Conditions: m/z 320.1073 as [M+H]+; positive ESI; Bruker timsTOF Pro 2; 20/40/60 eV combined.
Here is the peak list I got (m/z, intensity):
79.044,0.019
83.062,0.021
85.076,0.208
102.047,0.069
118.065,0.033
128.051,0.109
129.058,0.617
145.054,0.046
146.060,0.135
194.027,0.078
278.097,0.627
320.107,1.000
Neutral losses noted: C2H2O (ketene) to 278.097. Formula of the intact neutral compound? C15H17N3O3S. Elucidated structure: CC(=O)N1CCN(S(=O)(=O)c2cccc3cnccc23)CC1.
